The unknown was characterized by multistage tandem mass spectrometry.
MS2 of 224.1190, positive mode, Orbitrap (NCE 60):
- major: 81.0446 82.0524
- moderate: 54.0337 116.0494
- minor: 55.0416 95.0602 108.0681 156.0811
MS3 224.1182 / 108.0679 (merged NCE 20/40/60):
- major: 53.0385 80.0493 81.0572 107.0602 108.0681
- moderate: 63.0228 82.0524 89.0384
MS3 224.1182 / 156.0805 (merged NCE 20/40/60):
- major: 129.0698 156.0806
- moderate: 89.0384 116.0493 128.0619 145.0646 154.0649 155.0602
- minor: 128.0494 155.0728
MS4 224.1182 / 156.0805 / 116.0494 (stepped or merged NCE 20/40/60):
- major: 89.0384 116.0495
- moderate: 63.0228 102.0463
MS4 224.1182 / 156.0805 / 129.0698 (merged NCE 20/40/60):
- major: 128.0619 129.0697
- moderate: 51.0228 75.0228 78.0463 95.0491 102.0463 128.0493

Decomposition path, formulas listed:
C14H14N3+, minus C8H6N gives C6H8N2+
C14H14N3+, minus C3H4N2 gives C11H10N+, minus C3H4 gives C8H6N+
C14H14N3+, minus C3H4N2 gives C11H10N+, minus CHN gives C10H9+
1. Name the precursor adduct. [M+H]+
2. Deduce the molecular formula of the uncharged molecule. C14H13N3
3. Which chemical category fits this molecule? Organoheterocyclic compounds > Imidazopyridines
4. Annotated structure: N#Cc1ccc(C2CCCc3cncn32)cc1
5. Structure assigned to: Fadrozole
